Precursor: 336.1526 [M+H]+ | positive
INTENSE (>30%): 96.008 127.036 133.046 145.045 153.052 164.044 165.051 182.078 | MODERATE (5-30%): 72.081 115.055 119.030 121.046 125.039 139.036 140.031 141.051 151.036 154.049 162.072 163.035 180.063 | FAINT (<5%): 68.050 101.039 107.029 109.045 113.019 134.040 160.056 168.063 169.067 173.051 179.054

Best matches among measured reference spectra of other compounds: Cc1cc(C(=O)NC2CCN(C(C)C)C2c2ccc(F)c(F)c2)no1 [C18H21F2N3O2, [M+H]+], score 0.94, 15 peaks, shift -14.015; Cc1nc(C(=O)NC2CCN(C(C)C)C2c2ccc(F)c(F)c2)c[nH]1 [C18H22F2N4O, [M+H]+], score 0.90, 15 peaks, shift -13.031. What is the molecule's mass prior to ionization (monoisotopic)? 335.1445. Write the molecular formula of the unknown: C17H19F2N3O2. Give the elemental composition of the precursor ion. C17H20F2N3O2+. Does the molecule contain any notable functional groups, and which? amide; tertiary amine; benzene ring; pyrrolidine; aryl fluoride. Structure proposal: CC(C)N1CCC(NC(=O)c2ccon2)C1c1ccc(F)c(F)c1. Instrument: Bruker timsTOF Pro 2. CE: 60 eV. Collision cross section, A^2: 177.7.
